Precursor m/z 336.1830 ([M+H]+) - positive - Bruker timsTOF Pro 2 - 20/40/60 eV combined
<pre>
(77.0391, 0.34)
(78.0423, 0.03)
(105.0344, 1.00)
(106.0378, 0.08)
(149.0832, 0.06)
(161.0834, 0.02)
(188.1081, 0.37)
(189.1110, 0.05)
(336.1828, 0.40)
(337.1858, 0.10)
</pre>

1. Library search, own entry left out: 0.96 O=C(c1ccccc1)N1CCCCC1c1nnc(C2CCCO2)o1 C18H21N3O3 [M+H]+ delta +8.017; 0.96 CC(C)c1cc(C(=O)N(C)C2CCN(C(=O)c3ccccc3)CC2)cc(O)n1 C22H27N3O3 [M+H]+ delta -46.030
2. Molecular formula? C19H21N5O
3. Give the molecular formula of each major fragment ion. 188.1081 C12H14NO+, 105.0344 C7H5O+, 77.0391 C6H5+
4. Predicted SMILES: CN(c1ncnn2cccc12)C1CCN(C(=O)c2ccccc2)CC1
5. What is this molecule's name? 1-benzoyl-N-methyl-N-{pyrrolo[2,1-f][1,2,4]triazin-4-yl}piperidin-4-amine
